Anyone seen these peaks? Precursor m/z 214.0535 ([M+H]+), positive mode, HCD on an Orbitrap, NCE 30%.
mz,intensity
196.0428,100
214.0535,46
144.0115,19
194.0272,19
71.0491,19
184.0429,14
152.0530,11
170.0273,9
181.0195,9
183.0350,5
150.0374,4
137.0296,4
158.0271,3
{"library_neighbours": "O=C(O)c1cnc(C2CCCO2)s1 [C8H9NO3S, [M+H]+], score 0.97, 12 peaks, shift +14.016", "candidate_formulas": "C7H5F2N5O (0.0 ppm), C9H11NO3S (+1.2 ppm), C7H13F2NS2 (+2.2 ppm), C9H9ClFN3 (-3.2 ppm); 5 CHNOPSFCl formulas within 5 ppm", "formula": "C9H11NO3S", "precursor_ion": "C9H12NO3S+", "neutral_losses": "H2O (water) to 196.0428", "groups": "carboxylic acid; thiazole", "smiles": "Cc1nc(C2CCCO2)sc1C(=O)O"}
